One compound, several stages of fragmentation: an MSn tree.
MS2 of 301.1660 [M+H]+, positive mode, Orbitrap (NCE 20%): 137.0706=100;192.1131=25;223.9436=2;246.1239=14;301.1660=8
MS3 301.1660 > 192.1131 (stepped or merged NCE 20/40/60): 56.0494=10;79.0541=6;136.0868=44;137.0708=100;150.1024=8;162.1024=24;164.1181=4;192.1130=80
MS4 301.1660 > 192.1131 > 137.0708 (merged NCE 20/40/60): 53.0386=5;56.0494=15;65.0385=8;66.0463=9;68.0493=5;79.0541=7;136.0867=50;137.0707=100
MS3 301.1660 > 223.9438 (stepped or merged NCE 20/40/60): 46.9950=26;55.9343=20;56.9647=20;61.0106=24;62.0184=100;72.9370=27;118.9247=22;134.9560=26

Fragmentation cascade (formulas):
C16H21N4O2+ -(C6H7NO)-> C10H14N3O+ -(C3H5N)-> C7H9N2O+
formula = C16H20N4O2
smiles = C1C(Oc2ccnc(C)c2)CN1C(=O)c1c(C)nn(C)c1C
